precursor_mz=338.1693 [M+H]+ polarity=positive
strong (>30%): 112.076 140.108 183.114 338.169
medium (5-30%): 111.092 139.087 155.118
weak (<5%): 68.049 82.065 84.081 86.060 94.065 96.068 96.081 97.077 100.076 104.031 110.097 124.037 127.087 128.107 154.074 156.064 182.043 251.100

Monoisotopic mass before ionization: 337.1613. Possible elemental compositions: C14H22F3N3O3 (+2.1 ppm), C10H21F2N9S (+3.4 ppm), C20H20FN3O (+8.8 ppm), C17H19N7O (-9.1 ppm), C12H21F6N3O (+9.3 ppm); 37 CHNOPSFCl formulas within 10 ppm. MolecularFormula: C14H22F3N3O3. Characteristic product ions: 100.076 = methylene-morpholinium. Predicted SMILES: COC1(C(F)(F)F)CN(C(=O)NCC2(N3CCOCC3)CC2)C1. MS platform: Bruker timsTOF Pro 2. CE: 20/40/60 eV combined. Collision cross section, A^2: 172.9.
